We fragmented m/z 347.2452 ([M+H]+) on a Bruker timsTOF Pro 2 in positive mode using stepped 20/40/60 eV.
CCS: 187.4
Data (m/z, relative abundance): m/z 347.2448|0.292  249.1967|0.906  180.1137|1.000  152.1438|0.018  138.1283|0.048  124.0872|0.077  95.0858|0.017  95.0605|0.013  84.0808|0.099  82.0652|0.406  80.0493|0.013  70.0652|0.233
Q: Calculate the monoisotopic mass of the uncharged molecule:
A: 346.2369
Q: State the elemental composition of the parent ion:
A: C19H31N4O2+
Q: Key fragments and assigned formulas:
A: 249.1967 C15H25N2O+, 180.1137 C9H14N3O+, 138.1283 C9H16N+, 124.0872 C6H10N3+, 84.0808 C5H10N+, 82.0652 C5H8N+, 70.0652 C4H8N+
Q: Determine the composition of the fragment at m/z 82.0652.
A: C5H8N+
Q: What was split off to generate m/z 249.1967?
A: C4H6N2O
Q: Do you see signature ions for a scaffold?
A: 84.0808 = tetrahydropyridinium (piperidine type); 70.0652 = pyrrolinium (proline/pyrrolidine immonium)
Q: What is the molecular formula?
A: C19H30N4O2
Q: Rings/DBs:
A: 7
Q: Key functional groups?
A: amide, tertiary amine, piperidine, pyrrolidine
Q: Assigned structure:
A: CCc1nc(C2CCCN2CC(=O)N2CCCC3CCCCC32)no1
